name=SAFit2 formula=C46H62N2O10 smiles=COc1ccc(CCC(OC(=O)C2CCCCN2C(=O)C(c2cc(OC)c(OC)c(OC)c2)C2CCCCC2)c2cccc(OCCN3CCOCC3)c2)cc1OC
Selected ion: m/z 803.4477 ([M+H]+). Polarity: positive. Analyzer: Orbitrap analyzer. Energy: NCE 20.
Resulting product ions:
strong (>30%): 130.0857 [C6H12NO2+] 151.0748 [C9H11O2+] 263.1638 [C16H23O3+] 384.2167 [C23H30NO4+]
medium (5-30%): 420.2381 [C23H34NO6+]
